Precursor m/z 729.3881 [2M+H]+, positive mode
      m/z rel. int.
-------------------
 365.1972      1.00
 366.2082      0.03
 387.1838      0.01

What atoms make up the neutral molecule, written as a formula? C21H24N4O2. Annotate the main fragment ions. 365.1972 C21H25N4O2+. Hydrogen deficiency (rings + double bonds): 12. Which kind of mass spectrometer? Bruker timsTOF Pro 2. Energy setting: 20 eV. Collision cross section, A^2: 267.1.
